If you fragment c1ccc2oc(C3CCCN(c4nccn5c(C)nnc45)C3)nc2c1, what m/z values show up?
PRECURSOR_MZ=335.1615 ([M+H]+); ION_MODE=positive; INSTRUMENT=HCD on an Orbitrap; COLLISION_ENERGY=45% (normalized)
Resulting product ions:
186.0913:999 <C12H12NO+>
216.1245:283 <C11H14N5+>
150.0774:116 <C6H8N5+>
160.0757:46 <C10H10NO+>
335.1617:20 <C18H19N6O+>
